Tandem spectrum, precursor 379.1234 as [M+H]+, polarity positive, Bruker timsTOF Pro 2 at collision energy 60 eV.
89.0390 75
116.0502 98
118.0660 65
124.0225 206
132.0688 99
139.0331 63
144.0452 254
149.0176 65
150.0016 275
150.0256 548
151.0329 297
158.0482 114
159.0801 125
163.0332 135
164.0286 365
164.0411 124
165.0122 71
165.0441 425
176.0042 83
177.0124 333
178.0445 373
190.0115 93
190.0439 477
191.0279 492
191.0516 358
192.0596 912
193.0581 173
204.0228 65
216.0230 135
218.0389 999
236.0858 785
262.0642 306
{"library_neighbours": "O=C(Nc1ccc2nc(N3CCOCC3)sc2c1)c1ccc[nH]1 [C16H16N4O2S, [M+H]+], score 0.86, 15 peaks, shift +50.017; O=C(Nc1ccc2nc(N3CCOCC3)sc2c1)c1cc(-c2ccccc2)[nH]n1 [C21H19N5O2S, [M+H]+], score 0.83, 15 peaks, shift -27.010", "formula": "C20H18N4O2S", "smiles": "O=C(Nc1ccc2nc(N3CCOCC3)sc2c1)c1cc2ccccc2[nH]1"}
